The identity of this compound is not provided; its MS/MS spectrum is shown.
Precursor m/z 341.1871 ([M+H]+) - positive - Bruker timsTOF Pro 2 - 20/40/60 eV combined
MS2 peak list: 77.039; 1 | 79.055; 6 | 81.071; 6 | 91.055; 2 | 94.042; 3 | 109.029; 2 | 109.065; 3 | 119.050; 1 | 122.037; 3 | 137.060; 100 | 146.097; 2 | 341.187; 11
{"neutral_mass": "340.1787", "precursor_ion": "C20H25N2O3+", "fragments": "137.060 C8H9O2+; 109.065 C7H9O+; 81.071 C6H9+; 79.055 C6H7+", "formula": "C20H24N2O3", "rdbe": "10", "groups": "amide, lactam, benzene ring, furan", "smiles": "CC(C)c1occc1C(=O)N(C)C1CCCN(c2ccccc2)C1=O", "name": "N-methyl-N-(2-oxo-1-phenylpiperidin-3-yl)-2-(propan-2-yl)furan-3-carboxamide"}
